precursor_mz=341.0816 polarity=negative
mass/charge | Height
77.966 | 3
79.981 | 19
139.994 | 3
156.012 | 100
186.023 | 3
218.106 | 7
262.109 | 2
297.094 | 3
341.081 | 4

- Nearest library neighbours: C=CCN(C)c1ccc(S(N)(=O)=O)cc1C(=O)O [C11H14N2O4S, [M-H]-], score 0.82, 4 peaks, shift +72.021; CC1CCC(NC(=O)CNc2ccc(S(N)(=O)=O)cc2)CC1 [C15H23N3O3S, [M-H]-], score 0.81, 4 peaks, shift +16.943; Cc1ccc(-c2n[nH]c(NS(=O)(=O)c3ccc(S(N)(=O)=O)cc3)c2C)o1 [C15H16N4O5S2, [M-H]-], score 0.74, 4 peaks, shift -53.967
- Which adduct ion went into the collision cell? [M-H]-
- Which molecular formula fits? C14H18N2O6S
- What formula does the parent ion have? C14H17N2O6S-
- Formula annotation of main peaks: 297.094 C13H17N2O4S-; 156.012 C6H6NO2S-; 79.981 H2NO2S-
- Which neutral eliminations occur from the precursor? CO2 (carbon dioxide) to 297.094
- Common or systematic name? 1-(2-methoxy-5-sulfamoylbenzoyl)-3-methylpyrrolidine-3-carboxylic acid
- Resolved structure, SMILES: COc1ccc(S(N)(=O)=O)cc1C(=O)N1CCC(C)(C(=O)O)C1
- Instrument: Bruker timsTOF Pro 2
- Collision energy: 40 eV
- CCS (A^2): 172.1
